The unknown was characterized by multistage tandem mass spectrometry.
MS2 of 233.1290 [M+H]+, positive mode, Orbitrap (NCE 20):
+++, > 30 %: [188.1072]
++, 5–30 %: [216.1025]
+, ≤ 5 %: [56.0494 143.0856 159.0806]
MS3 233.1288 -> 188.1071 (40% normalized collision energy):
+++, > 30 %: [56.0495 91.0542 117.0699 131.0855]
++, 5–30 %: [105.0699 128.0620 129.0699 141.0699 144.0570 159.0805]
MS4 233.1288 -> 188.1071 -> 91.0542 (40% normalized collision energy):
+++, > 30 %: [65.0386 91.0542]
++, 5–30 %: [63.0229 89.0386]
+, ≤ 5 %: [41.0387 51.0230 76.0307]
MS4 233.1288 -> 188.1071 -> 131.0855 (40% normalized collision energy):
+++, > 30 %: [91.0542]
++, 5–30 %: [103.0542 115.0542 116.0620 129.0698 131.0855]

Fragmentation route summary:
C13H17N2O2+ -(CH3NO)-> C12H14NO+ -(C5H7NO)-> C7H7+
C13H17N2O2+ -(CH3NO)-> C12H14NO+ -(C2H3NO)-> C10H11+
Candidate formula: C13H16N2O2. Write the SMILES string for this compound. CC1C(c2ccccc2)CC(=O)N1CC(N)=O. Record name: E1R.
